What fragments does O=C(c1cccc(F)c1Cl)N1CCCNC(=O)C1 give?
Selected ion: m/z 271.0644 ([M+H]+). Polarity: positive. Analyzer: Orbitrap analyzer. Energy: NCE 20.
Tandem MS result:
      m/z abundance
===================
  44.0495         8
 156.9851       100
 214.0432        13
 243.0697        10
 271.0646        13
